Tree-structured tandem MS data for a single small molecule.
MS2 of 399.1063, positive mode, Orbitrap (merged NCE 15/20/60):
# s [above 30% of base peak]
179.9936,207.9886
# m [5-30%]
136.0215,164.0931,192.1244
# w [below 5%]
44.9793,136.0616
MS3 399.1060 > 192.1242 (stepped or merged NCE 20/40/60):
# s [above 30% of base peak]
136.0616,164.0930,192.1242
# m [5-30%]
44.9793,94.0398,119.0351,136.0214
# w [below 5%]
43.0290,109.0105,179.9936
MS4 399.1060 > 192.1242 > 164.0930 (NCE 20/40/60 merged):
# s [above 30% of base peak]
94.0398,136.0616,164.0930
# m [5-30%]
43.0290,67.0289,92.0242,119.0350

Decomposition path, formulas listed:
C18H19N6OS2+ -(C9H5NOS2)-> C9H14N5+ -(C2H4)-> C7H10N5+
1. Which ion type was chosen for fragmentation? [M+H]+
2. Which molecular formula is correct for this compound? C18H18N6OS2
3. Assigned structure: CCN(CC)c1ncc(C#N)c(NC(=O)CSc2nc3ccccc3s2)n1
